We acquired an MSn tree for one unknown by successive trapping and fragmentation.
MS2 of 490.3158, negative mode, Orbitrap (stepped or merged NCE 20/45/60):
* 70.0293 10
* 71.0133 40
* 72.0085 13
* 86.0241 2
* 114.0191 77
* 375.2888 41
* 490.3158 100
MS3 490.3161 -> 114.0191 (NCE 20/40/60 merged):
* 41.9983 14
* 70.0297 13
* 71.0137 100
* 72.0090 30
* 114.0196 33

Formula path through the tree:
C28H44NO6- -(C24H40O3)-> C4H4NO3-
adduct: [M-H]-
formula: C28H45NO6
smiles: CC(CCC(=O)O)C1CCC2C3CCC4CC(OC(=O)C(N)CC(=O)O)CCC4(C)C3CCC12C
name: alpha-2,3-sialyltransferase-IN-1
